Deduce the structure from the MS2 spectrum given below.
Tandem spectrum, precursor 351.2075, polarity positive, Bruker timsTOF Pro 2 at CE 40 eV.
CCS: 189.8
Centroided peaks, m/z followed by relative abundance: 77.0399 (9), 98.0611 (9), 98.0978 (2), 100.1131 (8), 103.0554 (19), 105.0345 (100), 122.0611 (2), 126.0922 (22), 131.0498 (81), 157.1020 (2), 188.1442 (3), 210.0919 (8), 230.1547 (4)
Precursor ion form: [M+H]+. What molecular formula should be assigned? C22H26N2O2. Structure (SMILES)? c1(C(CC(=O)N(CC)CC(=C)C)NC(=O)c2ccccc2)ccccc1.
